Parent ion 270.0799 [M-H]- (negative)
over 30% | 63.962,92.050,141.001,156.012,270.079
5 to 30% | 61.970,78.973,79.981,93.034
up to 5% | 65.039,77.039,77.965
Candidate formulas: C13H10FN5O (+0.9 ppm), C15H14ClN3 (-1.7 ppm), C12H17NO4S (-2.4 ppm), C13H18FNS2 (+2.6 ppm), C10H11F2N5O2 (-3.3 ppm); 8 CHNOPSFCl formulas within 5 ppm
Which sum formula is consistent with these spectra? C12H17NO4S
What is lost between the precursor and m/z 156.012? C6H10O2
Structure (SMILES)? CC(C)CC(NS(=O)(=O)c1ccccc1)C(=O)O
Which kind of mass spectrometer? Orbitrap ID-X, MSn scans merged into one pseudo-MS2
CE: NCE 20/30/40/60 merged
